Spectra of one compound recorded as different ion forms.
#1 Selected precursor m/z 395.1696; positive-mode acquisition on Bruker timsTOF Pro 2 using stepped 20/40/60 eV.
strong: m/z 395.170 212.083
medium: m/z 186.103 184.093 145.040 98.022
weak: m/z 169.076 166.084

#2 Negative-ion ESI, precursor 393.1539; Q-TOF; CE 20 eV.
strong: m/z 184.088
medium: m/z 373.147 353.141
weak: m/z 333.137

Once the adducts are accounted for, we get 394.1623 from 395.1696 as [M+H]+; 394.1612 from 393.1539 as [M-H]-.
Q: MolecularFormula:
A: C19H21F3N4O2
Q: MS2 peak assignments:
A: from the [M-H]- precursor, 373.147 C19H19F2N4O2-, 353.141 C19H18FN4O2-, 333.137 C19H17N4O2-, 184.088 C11H10N3-
Q: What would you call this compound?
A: 1-[4-(4-methylpyrimidin-2-yl)phenyl]-3-[1,1,1-trifluoro-3-(oxolan-2-yl)propan-2-yl]urea
Q: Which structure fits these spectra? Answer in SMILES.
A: Cc1ccnc(-c2ccc(NC(=O)NC(CC3CCCO3)C(F)(F)F)cc2)n1
